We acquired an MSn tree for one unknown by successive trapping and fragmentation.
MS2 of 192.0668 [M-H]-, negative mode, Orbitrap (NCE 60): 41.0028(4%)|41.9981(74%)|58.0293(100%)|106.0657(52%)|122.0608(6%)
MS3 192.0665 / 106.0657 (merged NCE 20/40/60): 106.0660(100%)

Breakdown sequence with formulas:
C10H10NO3-, minus C3H2O3 gives C7H8N-
Q: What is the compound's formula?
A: C10H11NO3
Q: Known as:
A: 5-acetamido-2-methylbenzoic acid
Q: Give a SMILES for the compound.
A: CC(=O)Nc1ccc(C)c(C(=O)O)c1
